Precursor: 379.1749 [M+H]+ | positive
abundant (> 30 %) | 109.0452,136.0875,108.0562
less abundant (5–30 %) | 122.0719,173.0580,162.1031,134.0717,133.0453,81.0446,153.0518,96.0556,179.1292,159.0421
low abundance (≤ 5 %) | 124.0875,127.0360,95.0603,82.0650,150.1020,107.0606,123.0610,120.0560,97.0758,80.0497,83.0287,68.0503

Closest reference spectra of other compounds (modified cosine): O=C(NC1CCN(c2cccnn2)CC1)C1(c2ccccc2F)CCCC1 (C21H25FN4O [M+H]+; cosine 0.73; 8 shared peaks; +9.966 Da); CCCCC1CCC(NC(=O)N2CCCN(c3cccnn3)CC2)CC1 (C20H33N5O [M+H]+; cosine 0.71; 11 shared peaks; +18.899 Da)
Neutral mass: 378.1667
Which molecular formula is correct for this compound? C19H21F3N4O
Peak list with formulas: 173.0580 C9H8F3+; 162.1031 C9H12N3+; 134.0717 C7H8N3+; 133.0453 C9H6F+; 81.0446 C4H5N2+
The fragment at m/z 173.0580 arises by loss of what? C10H14N4O
Predicted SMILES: O=C(CC(c1ccccc1)C(F)(F)F)N1CCCN(c2cccnn2)CC1
Common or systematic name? 4,4,4-trifluoro-3-phenyl-1-[4-(pyridazin-3-yl)-1,4-diazepan-1-yl]butan-1-one
Which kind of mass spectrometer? Bruker timsTOF Pro 2
Collision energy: 60 eV
CCS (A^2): 177.9
